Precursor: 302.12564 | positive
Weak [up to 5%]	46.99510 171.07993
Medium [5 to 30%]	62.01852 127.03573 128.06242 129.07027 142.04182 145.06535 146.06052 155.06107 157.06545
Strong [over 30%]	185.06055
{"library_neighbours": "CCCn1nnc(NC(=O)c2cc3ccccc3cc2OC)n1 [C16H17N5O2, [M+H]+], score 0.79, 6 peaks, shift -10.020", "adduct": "[M+H]+", "candidate_formulas": "C11H24FNO3S2 (+0.7 ppm), C11H16FN5O4 (-0.9 ppm), C14H15N5O3 (+2.9 ppm), C10H20FNO8 (+3.5 ppm); 16 CHNOPSFCl formulas within 5 ppm", "formula": "C14H15N5O3", "fragments": "185.06055 C12H9O2+; 157.06545 C11H9O+; 129.07027 C10H9+; 128.06242 C10H8+", "smiles": "COC(=O)C1=C(C)Nc2nnnn2C1c1cccc(OC)c1", "instrument": "Orbitrap ID-X", "collision_energy": "NCE 60"}
